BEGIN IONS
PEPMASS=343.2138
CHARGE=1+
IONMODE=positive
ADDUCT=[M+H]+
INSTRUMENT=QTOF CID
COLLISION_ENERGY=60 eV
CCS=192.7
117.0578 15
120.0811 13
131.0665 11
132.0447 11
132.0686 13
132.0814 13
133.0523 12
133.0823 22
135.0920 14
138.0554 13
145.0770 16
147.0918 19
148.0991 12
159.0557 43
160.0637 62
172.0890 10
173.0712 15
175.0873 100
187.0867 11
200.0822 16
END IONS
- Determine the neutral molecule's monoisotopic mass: 342.2056
- Which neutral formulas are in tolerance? C12H26N10S (+0.8 ppm), C19H26N4O2 (+2.8 ppm), C15H31FO7 (+3.3 ppm); 33 CHNOPSFCl formulas within 10 ppm
- Provide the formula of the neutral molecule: C19H26N4O2
- Going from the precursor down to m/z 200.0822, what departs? C8H17NO
- Identity: N-[3-methyl-5-(4-methylpiperazin-1-yl)phenyl]-5-(propan-2-yl)-1,2-oxazole-3-carboxamide
- What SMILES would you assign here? Cc1cc(NC(=O)c2cc(C(C)C)on2)cc(N2CCN(C)CC2)c1
